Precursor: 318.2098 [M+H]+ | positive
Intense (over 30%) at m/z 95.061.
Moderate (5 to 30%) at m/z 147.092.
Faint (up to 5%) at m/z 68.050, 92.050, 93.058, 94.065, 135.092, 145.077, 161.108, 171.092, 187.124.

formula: C17H24FN5
precursor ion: C17H25FN5+
smiles: Cc1ccnc(N(C)CC2CC(F)CN2Cc2cnn(C)c2)c1
instrument: Bruker timsTOF Pro 2
collision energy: 60 eV
ccs: 172.2
